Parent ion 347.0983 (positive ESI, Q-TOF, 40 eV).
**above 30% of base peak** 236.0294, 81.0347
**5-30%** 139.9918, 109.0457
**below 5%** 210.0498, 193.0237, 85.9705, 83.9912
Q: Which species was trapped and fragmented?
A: [M+H]+
Q: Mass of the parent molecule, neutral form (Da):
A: 346.0900
Q: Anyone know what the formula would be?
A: C16H15FN4O2S
Q: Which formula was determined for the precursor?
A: C16H16FN4O2S+
Q: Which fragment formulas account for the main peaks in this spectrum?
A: 236.0294 C10H7FN3OS+, 139.9918 C4H2N3OS+, 109.0457 C7H6F+
Q: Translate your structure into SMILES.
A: CN(Cc1ccco1)C(=O)Nc1nnc(Cc2cccc(F)c2)s1
